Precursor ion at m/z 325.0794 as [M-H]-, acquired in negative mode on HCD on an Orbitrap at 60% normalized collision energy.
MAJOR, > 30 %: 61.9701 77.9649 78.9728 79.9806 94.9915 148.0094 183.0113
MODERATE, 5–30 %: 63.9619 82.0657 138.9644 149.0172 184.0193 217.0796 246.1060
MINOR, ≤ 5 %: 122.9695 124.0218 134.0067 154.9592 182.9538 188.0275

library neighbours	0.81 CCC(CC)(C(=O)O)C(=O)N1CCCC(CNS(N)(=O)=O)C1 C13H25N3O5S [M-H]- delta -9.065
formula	C13H18N4O2S2
precursor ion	C13H17N4O2S2-
fragments	148.0094 C7H4N2S-; 94.9915 H3N2O2S-; 79.9806 H2NO2S-; 78.9728 HNO2S-; 77.9649 NO2S-
rdbe	7
smiles	NS(=O)(=O)NCC1CCCN(c2nc3ccccc3s2)C1
